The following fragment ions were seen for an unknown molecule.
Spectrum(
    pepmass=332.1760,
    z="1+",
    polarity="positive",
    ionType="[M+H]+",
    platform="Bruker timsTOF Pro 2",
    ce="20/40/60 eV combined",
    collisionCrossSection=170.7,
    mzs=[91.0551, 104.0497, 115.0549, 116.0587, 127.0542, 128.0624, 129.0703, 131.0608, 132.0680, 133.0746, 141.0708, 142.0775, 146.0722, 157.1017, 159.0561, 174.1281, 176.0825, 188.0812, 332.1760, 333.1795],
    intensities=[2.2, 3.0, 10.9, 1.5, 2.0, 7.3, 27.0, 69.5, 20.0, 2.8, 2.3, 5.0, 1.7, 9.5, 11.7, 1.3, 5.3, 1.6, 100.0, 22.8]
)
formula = C21H21N3O
groups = amide, benzene ring, pyridine
smiles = O=C(Cc1c[nH]c2ncccc12)NCC1CC12CCc1ccccc12
